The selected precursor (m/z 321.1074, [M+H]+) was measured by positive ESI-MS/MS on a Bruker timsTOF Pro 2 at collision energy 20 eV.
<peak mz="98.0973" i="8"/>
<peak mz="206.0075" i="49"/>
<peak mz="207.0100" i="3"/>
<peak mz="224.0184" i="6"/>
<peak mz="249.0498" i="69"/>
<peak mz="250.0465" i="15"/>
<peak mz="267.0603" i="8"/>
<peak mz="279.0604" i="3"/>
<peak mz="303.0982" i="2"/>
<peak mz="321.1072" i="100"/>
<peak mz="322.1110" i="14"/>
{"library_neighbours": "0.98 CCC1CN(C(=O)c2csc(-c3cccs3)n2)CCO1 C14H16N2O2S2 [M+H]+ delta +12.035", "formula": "C16H17FN2O2S", "rdbe": "9", "smiles": "CCC1CN(C(=O)c2csc(-c3ccc(F)cc3)n2)CCO1", "name": "2-ethyl-4-[2-(4-fluorophenyl)-1,3-thiazole-4-carbonyl]morpholine"}
